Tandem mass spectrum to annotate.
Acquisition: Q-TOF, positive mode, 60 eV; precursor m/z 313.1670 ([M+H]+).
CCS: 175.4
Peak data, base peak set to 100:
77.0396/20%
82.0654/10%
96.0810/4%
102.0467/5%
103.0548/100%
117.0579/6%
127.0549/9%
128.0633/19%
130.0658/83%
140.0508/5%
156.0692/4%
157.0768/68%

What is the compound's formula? C17H20N4O2. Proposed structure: NC(=O)C1CCN(C(=O)Cn2cc(-c3ccccc3)cn2)CC1.
